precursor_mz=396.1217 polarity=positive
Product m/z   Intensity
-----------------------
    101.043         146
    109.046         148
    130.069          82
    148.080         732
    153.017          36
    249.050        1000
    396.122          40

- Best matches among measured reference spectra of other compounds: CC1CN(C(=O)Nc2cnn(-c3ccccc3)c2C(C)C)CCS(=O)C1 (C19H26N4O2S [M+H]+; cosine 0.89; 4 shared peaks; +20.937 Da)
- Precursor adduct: [M+H]+
- Monoisotopic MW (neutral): 395.1137
- Formula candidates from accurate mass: C18H22FN3O2S2 (+1.7 ppm), C12H20Cl2FN9O (-1.9 ppm), C15H15F2N7O4 (-2.4 ppm), C26H15F2NO (+5.7 ppm), C26H13N5 (-6.8 ppm); 154 CHNOPSFCl formulas within 10 ppm
- Deduce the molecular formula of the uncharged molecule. C18H22FN3O2S2
- Total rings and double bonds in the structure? 9
- Best-matching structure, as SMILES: Cc1nc(NC(=O)N2CCS(=O)CC(C)C2)sc1Cc1ccccc1F
- Which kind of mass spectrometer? Bruker timsTOF Pro 2
- Which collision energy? 20/40/60 eV combined
- Collision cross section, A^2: 193.0
